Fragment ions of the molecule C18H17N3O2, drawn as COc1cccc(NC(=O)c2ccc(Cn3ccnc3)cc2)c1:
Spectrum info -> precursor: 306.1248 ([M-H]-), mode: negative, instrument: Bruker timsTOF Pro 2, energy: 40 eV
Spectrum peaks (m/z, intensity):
134.025 : 100 "C7H4NO2-"
290.094 : 41 "C17H12N3O2-"
157.077 : 21 "C10H9N2-"
156.069 : 19 "C10H8N2-"
67.031 : 19 "C3H3N2-"
239.096 : 18 "C15H13NO2-"
223.064 : 7 "C14H9NO2-"
306.126 : 6 "C18H16N3O2-"
224.072 : 5 "C14H10NO2-"
248.095 : 4
